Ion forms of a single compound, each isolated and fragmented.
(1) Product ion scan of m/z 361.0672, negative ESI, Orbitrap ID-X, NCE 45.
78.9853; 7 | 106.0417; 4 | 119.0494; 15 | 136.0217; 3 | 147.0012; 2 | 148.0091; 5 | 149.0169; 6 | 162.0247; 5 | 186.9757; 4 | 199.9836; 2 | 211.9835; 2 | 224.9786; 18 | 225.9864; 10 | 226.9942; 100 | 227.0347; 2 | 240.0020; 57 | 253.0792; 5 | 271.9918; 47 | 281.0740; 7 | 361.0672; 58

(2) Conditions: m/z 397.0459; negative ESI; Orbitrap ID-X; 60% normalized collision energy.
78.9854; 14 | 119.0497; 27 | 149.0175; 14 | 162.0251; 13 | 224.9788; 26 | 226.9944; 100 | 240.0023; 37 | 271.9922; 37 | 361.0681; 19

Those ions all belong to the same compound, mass 362.0745 from 361.0672 as [M-H]-, 362.0765 from 397.0459 as [M+Cl]-.
Neutral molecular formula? C17H18N2O3S2. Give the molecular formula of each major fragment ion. from the [M-H]- precursor, 240.0020 C9H8N2O2S2-; 226.9942 C8H7N2O2S2-; 225.9864 C8H6N2O2S2-; 224.9786 C8H5N2O2S2-; 119.0494 C8H7O-. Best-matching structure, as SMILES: COc1ccc(CCNc2nc3c(S(C)(=O)=O)cccc3s2)cc1.
